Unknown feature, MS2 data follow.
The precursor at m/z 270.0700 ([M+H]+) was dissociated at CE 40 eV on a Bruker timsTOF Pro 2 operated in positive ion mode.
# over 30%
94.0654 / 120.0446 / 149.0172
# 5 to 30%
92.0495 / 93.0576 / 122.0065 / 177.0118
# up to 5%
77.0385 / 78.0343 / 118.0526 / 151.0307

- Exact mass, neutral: 269.0623
- What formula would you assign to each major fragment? 177.0118 C8H5N2OS+, 149.0172 C7H5N2S+, 120.0446 C7H6NO+, 94.0654 C6H8N+, 93.0576 C6H7N+, 92.0495 C6H6N+, 78.0343 C5H4N+
- Write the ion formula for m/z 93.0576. C6H7N+
- Diagnostic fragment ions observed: 77.0385 = phenyl
- Assigned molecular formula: C14H11N3OS
- What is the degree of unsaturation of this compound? 11
- Can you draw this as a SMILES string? O=C(Cc1ccncc1)Nc1ccc2sncc2c1
